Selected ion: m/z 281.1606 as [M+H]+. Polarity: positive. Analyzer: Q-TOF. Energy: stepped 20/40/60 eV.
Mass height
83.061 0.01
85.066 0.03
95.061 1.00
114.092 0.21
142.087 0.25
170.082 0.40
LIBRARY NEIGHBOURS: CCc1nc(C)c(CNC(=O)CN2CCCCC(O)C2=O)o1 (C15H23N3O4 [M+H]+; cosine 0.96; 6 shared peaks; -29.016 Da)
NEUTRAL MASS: 280.1535
CANDIDATE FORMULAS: C11H22F2N4S (0.0 ppm), C13H20N4O3 (-0.8 ppm), C13H28O2S2 (+0.9 ppm), C11H25N2O4P (-6.7 ppm), C9H16N10O (+8.8 ppm); 13 CHNOPSFCl formulas within 10 ppm
FORMULA: C13H20N4O3
GROUPS: amide; lactam; alcohol; pyrazole
NAME: 2-(3-hydroxy-2-oxoazepan-1-yl)-N-[(1-methyl-1H-pyrazol-4-yl)methyl]acetamide
SMILES: Cn1cc(CNC(=O)CN2CCCCC(O)C2=O)cn1
